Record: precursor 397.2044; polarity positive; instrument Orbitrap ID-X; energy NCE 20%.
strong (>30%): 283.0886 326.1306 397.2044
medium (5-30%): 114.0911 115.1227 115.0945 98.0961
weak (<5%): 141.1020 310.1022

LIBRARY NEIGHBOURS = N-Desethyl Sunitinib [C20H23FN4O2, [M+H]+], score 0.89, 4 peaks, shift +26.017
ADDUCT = [M+H]+
NEUTRAL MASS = 396.1962
FORMULA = C22H25FN4O2
NEUTRAL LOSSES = C4H9N (pyrrolidine) to 326.1306
RDBE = 12
SMILES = Cc1[nH]c(C=C2C(=O)Nc3ccc(F)cc32)c(C)c1C(=O)NCCN1CCCC1
NAME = Toceranib
